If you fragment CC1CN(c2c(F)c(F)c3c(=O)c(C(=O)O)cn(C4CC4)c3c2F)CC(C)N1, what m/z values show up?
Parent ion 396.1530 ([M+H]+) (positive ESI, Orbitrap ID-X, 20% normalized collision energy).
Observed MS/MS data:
58.0650,7 | 84.0804,3 | 98.0963,4 | 295.1058,30 | 352.1632,100 | 396.1534,83
